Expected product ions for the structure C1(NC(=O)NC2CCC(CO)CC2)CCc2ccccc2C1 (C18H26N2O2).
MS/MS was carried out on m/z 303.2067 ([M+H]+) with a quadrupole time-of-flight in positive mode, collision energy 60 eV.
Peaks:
[91.055, 1.00]  [131.086, 0.42]  [116.062, 0.24]  [129.070, 0.14]  [115.055, 0.12]  [95.086, 0.06]  [128.063, 0.03]  [67.055, 0.03]
